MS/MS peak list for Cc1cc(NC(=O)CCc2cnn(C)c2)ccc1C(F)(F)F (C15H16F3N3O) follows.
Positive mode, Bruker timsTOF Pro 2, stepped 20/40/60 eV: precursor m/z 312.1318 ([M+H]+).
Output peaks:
* 95.0609,100 C5H7N2+
* 106.0657,4 C7H8N+
* 107.0733,3 C7H9N+
* 137.0713,2 C7H9N2O+
* 156.0623,67 C8H8F2N+
* 176.0684,4 C8H9F3N+
* 292.1258,34 C15H16F2N3O+
* 312.1322,47 C15H17F3N3O+
CCS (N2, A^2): 181.0
